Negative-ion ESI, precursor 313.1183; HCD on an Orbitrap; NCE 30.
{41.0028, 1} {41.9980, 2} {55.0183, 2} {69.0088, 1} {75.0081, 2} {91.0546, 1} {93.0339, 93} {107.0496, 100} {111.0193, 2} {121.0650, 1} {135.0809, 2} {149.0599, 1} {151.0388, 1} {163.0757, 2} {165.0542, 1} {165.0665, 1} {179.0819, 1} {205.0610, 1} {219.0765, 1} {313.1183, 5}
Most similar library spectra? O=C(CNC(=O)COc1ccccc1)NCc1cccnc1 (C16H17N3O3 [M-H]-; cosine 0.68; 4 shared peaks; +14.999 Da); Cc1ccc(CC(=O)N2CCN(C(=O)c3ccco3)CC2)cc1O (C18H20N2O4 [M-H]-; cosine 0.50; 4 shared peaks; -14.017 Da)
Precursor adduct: [M-H]-
What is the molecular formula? C17H18N2O4
Major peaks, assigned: 107.0496 C7H7O-, 93.0339 C6H5O-
SMILES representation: Cc1ccc(OCC(=O)NNC(=O)COc2ccccc2)cc1
